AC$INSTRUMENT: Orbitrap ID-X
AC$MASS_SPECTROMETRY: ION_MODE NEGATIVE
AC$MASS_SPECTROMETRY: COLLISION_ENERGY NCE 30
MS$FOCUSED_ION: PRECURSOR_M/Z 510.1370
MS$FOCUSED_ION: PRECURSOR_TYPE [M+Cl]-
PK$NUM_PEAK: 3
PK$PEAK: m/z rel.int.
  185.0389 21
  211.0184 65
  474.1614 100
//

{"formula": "C25H25N5O3S", "precursor_ion": "C25H25ClN5O3S-", "neutral_losses": "ClH (hydrogen chloride) to 474.1614", "smiles": "c1cccc(Cn2cc(CNC(=O)NCc3cccc(S(N)(=O)=O)c3)c(-c3ccccc3)n2)c1"}
